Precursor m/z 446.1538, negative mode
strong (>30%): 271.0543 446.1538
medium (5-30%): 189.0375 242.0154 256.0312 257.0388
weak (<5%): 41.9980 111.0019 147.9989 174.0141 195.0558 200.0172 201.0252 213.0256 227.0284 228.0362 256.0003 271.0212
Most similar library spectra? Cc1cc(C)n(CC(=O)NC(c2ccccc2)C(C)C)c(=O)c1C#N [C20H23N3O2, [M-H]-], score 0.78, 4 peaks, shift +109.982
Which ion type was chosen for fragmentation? [M-H]-
Elemental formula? C25H25N3O3S
Formula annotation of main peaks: 271.0543 C14H11N2O2S-, 257.0388 C13H9N2O2S-, 256.0312 C13H8N2O2S-, 242.0154 C12H6N2O2S-, 41.9980 CNO-
Predicted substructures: amide, methoxy, benzene ring, thiophene, pyrimidine
Can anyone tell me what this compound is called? N-(2,6-diethylphenyl)-2-(5-(4-methoxyphenyl)-4-oxothieno[2,3-d]pyrimidin-3(4H)-yl)acetamide
Enter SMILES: C(C)c1cccc(CC)c1NC(=O)Cn1cnc2scc(-c3ccc(OC)cc3)c2c1=O
Which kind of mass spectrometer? Orbitrap ID-X
Collision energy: stepped or merged NCE 20/30/60
